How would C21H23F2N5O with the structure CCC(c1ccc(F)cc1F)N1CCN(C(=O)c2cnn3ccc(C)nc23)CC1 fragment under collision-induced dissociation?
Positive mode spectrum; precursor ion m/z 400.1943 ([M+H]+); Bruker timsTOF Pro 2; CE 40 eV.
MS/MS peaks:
intense, >30%: 160.0513 [C8H6N3O+]. moderate, 5-30%: 127.0359 [C7H5F2+].
Collision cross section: 197.5
